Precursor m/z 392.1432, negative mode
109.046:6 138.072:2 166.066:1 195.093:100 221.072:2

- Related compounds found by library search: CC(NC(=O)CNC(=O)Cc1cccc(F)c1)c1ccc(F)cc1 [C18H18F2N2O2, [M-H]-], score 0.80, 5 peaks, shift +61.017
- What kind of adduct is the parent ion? [M+HCOO]-
- neutral_monoisotopic_mass: 347.1445
- Which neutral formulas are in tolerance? C18H19F2N3O2 (+1.3 ppm), C20H26ClNS (-7.1 ppm), C24H17N3 (+7.9 ppm); 62 CHNOPSFCl formulas within 10 ppm
- Formula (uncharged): C18H19F2N3O2
- Parent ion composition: C19H20F2N3O4-
- Propose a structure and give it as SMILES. Cc1cc(CNC(=O)CNC(=O)NCc2ccc(F)cc2)ccc1F
- Instrument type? Bruker timsTOF Pro 2
- Which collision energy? 40 eV
- CCS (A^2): 189.7
